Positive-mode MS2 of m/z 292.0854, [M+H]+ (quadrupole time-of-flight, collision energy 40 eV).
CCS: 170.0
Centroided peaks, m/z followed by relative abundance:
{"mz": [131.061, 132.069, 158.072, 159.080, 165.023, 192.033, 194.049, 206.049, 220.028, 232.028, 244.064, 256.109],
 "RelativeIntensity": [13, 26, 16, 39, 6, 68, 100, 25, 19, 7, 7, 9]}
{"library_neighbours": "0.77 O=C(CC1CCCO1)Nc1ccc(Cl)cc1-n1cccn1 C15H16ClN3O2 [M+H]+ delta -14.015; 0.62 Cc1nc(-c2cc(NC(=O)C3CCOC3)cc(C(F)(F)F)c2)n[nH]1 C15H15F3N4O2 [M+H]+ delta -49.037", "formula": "C14H14ClN3O2", "precursor_ion": "C14H15ClN3O2+", "groups": "amide, benzene ring, pyrazole, aryl chloride", "name": "N-[4-chloro-2-(1H-pyrazol-1-yl)phenyl]oxolane-3-carboxamide", "smiles": "O=C(Nc1ccc(Cl)cc1-n1cccn1)C1CCOC1"}
